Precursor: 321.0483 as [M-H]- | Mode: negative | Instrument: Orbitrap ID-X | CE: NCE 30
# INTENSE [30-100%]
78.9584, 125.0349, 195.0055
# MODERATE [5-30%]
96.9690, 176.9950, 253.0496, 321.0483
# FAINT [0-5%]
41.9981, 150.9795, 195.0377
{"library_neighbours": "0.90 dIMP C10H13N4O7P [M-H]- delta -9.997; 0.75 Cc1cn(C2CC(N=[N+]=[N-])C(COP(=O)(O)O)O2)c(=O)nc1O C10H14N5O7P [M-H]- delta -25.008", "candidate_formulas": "C19H12FO2P (-1.0 ppm), C15H9F3N2O3 (-3.0 ppm), C10H15N2O8P (-3.2 ppm), C13H9ClF2N6 (+3.3 ppm); 49 CHNOPSFCl formulas within 5 ppm", "formula": "C10H15N2O8P", "diagnostic_ions": "96.9690 = dihydrogen phosphate, 78.9584 = metaphosphate", "rdbe": "5", "np_class": "Carbohydrates; Nucleosides; Pyrimidine nucleos(t)ides", "smiles": "c1(=O)[nH]c(=O)n(C2CC(O)C(COP(=O)(O)O)O2)cc1C", "name": "5'-Thymidylic acid"}
